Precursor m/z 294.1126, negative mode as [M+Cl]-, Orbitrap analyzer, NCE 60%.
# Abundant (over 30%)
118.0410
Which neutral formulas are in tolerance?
C13H17N5O (-0.4 ppm), C13H25NS2 (+1.4 ppm), C8H17F4N5 (+4.6 ppm), C12H21NO5 (+4.7 ppm); 5 CHNOPSFCl formulas within 5 ppm
Q: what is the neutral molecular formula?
C13H17N5O
Report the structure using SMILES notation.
CC1NCCCC1NC(=O)c1cnc2nccn2c1
Any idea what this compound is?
rac-N-[(2R,3R)-2-methylpiperidin-3-yl]imidazo[1,2-a]pyrimidine-6-carboxamide
